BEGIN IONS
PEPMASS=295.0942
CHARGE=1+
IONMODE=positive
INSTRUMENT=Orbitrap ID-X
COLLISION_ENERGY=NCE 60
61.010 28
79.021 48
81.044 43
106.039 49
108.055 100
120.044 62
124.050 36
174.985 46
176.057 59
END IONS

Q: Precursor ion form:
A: [M+H-H2O]+
Q: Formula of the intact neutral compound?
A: C14H12N6O3
Q: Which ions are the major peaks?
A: 176.057 C7H6N5O+, 120.044 C7H6NO+
Q: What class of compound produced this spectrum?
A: Pteridines and derivatives
Q: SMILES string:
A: Nc1nc(=O)c2nc(CNc3ccc(C(=O)O)cc3)cnc2[nH]1
